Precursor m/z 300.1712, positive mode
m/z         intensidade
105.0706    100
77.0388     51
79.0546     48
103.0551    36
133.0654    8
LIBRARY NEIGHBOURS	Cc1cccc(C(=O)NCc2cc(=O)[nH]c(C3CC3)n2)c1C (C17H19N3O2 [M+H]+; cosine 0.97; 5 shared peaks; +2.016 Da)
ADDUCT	[M+H]+
CANDIDATE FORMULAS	C10H21N9S (-0.5 ppm), C17H21N3O2 (+1.8 ppm), C12H21F4N3O (+6.2 ppm), C10H26FN5S2 (+8.5 ppm); 23 CHNOPSFCl formulas within 10 ppm
FORMULA	C17H21N3O2
FRAGMENTS	105.0706 C8H9+, 103.0551 C8H7+, 77.0388 C6H5+
SMILES	Cc1ccc(C)c(C(=O)N2CCC(c3nc(C)no3)CC2)c1
INSTRUMENT	Bruker timsTOF Pro 2
COLLISION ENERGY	60 eV
CCS	174.6
